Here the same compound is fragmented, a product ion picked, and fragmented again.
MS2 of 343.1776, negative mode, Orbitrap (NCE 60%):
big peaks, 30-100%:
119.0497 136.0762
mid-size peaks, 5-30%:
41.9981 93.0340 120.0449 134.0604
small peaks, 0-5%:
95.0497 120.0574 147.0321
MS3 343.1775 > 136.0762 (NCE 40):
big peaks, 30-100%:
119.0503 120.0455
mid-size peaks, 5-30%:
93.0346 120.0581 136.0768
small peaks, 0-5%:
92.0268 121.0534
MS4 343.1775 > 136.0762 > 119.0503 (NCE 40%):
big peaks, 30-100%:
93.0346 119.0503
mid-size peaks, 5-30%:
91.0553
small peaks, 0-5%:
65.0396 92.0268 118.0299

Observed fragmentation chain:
C18H23N4O3- -(C10H13N3O2)-> C8H10NO- -(H3N)-> C8H7O-
adduct: [M-H]-
formula: C18H24N4O3
smiles: Cc1c(C2OCCC2NC(=O)NC(C)c2cccc(O)c2)cnn1C
